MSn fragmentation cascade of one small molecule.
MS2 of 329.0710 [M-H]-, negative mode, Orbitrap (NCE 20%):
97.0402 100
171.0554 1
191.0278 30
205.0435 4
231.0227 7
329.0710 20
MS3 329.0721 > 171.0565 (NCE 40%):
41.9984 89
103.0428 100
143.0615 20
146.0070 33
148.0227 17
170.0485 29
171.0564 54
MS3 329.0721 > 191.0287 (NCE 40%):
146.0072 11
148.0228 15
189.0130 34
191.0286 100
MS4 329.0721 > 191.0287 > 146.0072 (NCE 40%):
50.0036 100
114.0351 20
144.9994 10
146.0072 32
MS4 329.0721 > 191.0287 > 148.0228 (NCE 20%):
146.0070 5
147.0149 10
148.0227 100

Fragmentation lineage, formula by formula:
C15H13N4O3S- -(C6H6N2O2)-> C9H7N2OS- -(CH3NO)-> C8H4NS-
C15H13N4O3S- -(C6H6N2O2)-> C9H7N2OS- -(CHNO)-> C8H6NS-
formula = C15H14N4O3S
smiles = Cc1cc(NC(=O)Cn2cnc3sc4c(c3c2=O)CCC4)no1
